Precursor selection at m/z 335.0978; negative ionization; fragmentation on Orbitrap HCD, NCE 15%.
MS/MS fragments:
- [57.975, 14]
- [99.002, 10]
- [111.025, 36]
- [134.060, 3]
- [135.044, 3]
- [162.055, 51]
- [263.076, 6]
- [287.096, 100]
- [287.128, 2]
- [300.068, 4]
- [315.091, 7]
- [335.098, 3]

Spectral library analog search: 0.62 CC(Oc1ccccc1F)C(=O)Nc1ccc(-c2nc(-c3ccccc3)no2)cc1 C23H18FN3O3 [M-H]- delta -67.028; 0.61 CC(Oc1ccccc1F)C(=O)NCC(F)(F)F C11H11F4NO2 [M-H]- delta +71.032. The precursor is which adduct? [M-H]-. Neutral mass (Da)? 336.1056. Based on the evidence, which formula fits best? C15H17FN4O2S. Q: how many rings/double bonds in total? 9. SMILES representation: Cc1nnc(N2CC(NC(=O)C(C)Oc3ccccc3F)C2)s1.
